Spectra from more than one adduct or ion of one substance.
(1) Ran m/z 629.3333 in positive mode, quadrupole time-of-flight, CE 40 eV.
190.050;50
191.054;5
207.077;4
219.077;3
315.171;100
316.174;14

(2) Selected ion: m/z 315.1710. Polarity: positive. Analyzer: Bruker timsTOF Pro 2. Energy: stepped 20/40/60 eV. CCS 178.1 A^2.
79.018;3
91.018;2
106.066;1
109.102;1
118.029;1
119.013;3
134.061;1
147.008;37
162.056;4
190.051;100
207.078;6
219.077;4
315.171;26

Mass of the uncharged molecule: 314.1630 from 629.3333 as [2M+H]+; 314.1637 from 315.1710 as [M+H]+.
1. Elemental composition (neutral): C18H22N2O3
2. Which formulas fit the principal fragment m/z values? from the [M+H]+ precursor, 219.077 C11H11N2O3+; 207.078 C10H11N2O3+; 190.051 C10H8NO3+; 162.056 C9H8NO2+; 147.008 C8H3O3+
3. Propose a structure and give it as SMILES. O=C1NCCOc2ccc(C(=O)N3CCC3C3CCCC3)cc21
